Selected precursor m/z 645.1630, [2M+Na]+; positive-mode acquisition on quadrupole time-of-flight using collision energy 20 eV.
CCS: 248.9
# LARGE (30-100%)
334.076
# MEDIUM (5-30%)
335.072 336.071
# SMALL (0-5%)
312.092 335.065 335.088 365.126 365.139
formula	C12H17N5OS2
rdbe	7
